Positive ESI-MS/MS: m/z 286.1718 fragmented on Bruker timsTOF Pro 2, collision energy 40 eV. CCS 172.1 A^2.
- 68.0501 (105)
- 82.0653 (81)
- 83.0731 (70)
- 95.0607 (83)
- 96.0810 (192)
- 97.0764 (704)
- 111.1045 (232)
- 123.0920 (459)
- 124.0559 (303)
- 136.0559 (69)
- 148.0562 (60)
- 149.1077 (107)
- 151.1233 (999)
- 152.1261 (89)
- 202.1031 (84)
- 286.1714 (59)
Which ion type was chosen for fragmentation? [M+H]+
Monoisotopic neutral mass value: 285.1641
Which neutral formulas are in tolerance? C17H20FN3 (+1.4 ppm), C14H21F2N3O (-2.6 ppm), C7H18F3N9 (+2.8 ppm), C9H24FN5O2S (+3.7 ppm), C12H26F2NO2P (-8.4 ppm); 13 CHNOPSFCl formulas within 10 ppm
Provide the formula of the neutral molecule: C17H20FN3
Assign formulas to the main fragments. 151.1233 C9H15N2+, 123.0920 C7H11N2+, 97.0764 C5H9N2+
Please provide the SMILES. N#CCCCN1CCC(c2c[nH]c3cc(F)ccc23)CC1
